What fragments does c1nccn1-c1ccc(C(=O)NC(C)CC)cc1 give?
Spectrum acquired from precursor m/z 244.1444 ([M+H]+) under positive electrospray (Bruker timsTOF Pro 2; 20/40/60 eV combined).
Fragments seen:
strong (>30%): 244.1449 188.0823
medium (5-30%): 145.0761 144.0687 143.0609 118.0648 117.0576 91.0546
CCS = 168.3
